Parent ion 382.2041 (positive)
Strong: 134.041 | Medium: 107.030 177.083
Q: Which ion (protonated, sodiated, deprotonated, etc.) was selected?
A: [M+H]+
Q: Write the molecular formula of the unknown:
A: C21H24FN5O
Q: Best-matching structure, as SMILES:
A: CC(=O)N(Cc1cncnc1)C1CCCN(Cc2cc(C#N)ccc2F)CC1
Q: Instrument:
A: Bruker timsTOF Pro 2
Q: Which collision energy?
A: 60 eV
Q: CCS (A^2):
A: 192.6
